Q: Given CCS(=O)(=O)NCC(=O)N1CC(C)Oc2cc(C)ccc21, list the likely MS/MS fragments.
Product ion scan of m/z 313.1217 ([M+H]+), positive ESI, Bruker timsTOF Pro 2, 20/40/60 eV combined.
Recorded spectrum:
# m/z	Intensity	assignment
77.039	0.023	C6H5+
94.066	0.050	C6H8N+
107.050	0.030	C7H7O+
122.028	0.146	C3H8NO2S+
122.061	0.051	C7H8NO+
123.068	0.034	C7H9NO+
134.061	0.242	C8H8NO+
148.075	0.027	C9H10NO+
149.082	0.022
162.092	0.030	C10H12NO+
163.099	0.132	C10H13NO+
164.107	1.000	C10H14NO+
176.107	0.034	C11H14NO+
217.098	0.031	C12H13N2O2+
220.121	0.051	C12H16N2O2+
313.122	0.097	C14H21N2O4S+
Ion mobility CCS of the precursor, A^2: 172.7
